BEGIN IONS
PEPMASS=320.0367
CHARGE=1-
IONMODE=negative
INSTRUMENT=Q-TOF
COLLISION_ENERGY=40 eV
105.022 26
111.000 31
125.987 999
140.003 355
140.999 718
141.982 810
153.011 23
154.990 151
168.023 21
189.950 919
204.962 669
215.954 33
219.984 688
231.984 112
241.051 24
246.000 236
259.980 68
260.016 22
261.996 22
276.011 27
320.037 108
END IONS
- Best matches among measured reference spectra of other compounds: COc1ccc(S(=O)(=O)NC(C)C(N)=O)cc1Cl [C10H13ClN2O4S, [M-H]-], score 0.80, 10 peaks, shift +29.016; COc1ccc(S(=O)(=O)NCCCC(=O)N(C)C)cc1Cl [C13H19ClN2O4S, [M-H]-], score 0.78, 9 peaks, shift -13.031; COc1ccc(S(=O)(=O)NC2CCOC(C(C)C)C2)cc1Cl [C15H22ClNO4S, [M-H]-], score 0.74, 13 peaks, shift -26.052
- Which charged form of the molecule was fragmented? [M-H]-
- Elemental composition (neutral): C12H16ClNO5S
- What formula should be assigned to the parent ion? C12H15ClNO5S-
- Annotate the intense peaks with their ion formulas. 259.980 C9H7ClNO4S-, 246.000 C9H9ClNO3S-, 231.984 C8H7ClNO3S-, 219.984 C7H7ClNO3S-, 215.954 C7H3ClNO3S-, 189.950 C6H3ClO3S-, 111.000 C6H4Cl-
- Please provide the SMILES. COc1ccc(S(=O)(=O)NC2CC(O)C(O)C2)cc1Cl
